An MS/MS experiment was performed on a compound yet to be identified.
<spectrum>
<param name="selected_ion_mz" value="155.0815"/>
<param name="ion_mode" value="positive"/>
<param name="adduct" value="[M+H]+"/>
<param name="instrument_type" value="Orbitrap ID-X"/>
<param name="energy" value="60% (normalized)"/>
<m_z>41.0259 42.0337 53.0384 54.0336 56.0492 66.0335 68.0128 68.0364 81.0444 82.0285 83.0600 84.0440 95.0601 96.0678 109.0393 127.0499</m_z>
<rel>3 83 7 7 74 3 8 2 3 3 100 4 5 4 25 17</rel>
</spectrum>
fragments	127.0499 C5H7N2O2+, 109.0393 C5H5N2O+, 96.0678 C5H8N2+, 95.0601 C5H7N2+, 83.0600 C4H7N2+
formula	C7H10N2O2
smiles	Cc1nn(CC)cc1C(=O)O
